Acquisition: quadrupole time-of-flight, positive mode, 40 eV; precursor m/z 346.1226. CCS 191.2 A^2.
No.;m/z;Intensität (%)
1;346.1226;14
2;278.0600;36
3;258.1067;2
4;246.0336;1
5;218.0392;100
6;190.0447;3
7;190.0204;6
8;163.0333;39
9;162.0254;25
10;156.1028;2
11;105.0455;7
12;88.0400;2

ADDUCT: [M+H]+
FORMULA: C17H19N3O3S
SMILES: COC(=O)CN(C(=O)c1cnc(-c2ccncc2)s1)C1CCCC1
